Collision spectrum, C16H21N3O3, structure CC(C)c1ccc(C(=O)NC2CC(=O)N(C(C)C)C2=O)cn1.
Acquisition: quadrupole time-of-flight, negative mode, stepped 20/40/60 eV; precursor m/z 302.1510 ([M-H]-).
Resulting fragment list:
# M/Z,INTENSITY,Annotation
120.0819,18,C8H10N-
145.0769,7,C9H9N2-
163.0876,78,C9H11N2O-
189.1034,11,C11H13N2O-
217.0986,3,C12H13N2O2-
302.1512,100,C16H20N3O3-
